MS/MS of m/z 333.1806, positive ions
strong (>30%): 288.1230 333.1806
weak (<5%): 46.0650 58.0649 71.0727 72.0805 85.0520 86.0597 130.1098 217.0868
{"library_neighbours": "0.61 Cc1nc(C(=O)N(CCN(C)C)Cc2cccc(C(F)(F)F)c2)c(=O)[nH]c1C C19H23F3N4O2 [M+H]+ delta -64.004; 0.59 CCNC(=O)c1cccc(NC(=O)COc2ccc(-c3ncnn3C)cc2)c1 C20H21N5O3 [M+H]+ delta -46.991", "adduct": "[M+H]+", "formula": "C18H24N2O4", "fragments": "288.1230 C16H18NO4+; 46.0650 C2H8N+", "rdbe": "8", "smiles": "Cc1c(C)c2ccc(OCC(=O)NCCN(C)C)c(C)c2oc1=O", "instrument": "Orbitrap ID-X", "collision_energy": "NCE 20%"}
